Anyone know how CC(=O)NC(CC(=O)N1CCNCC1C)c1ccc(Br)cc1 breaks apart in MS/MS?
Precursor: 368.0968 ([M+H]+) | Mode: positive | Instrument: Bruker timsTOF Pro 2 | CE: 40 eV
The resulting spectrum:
mass/charge;RA [%];ion
183.977;100;C7H7BrN+
208.961;69;C9H6BrO+
127.088;38;C6H11N2O+
101.108;21;C5H13N2+
225.987;13;C9H9BrNO+
180.966;10;C8H6Br+
99.092;7;C5H11N2+
84.081;5;C5H10N+
130.042;3;
CCS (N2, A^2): 183.3
